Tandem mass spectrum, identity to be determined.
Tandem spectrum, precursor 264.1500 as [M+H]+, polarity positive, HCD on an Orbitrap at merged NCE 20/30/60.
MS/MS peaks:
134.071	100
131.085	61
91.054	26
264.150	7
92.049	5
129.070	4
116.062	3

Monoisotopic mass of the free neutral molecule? 263.1422. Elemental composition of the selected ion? C17H18N3+. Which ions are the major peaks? 134.071 C7H8N3+, 131.085 C10H11+, 91.054 C7H7+. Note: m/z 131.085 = C10H11+. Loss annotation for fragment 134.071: C10H10. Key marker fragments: 91.054 = benzyl/tropylium. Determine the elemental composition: C17H17N3. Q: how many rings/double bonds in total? 11. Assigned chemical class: Tetralins. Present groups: aniline nitrogen, benzene ring, imidazole. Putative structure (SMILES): c1ccc2c(c1)CCCC2Nc1nc2ccccc2[nH]1.
